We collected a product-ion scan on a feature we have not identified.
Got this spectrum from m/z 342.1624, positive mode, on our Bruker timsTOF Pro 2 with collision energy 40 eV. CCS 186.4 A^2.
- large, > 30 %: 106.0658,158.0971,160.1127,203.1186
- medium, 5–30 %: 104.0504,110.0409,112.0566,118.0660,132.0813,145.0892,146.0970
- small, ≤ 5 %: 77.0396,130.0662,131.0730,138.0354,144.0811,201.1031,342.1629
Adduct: [M+H]+
Formula: C19H20FN3O2
Smiles: O=C(NCC1CCN(c2ccccc2)C1)C(=O)Nc1ccc(F)cc1
